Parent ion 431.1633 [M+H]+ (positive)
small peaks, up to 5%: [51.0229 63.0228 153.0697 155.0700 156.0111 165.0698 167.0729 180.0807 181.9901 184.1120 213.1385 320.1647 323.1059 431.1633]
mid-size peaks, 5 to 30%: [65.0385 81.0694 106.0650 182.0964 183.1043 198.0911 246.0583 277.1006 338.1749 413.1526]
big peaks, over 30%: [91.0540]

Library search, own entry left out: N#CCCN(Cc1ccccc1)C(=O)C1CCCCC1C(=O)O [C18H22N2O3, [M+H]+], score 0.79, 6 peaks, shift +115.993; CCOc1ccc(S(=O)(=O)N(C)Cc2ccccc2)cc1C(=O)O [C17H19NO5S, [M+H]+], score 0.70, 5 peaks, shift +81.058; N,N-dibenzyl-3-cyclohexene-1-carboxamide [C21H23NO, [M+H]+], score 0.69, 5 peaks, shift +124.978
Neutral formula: C22H26N2O5S
Write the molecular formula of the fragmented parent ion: C22H27N2O5S+
Which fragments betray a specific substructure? 91.0540 = benzyl/tropylium
Rings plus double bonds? 11
Predicted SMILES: c1(NC(=O)C2CCCCC2C(=O)O)ccc(S(=O)(=O)N(C)Cc2ccccc2)cc1
Instrument: Orbitrap ID-X, MSn scans merged into one pseudo-MS2
Collision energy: NCE 15/20/40/60 merged
